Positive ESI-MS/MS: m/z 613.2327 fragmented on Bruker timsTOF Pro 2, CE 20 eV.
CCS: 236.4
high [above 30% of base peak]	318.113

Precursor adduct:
[2M+Na]+
Exact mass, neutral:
295.1220
Molecular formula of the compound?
C15H18FNO4
